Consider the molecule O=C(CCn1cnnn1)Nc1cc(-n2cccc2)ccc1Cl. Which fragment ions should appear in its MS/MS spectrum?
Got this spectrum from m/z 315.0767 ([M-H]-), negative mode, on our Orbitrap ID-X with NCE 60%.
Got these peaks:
42.0093 43
69.0200 999
155.0606 174
191.0371 376
